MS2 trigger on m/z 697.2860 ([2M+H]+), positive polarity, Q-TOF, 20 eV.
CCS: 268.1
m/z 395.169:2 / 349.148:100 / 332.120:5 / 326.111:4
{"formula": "C17H18F2N4O2"}
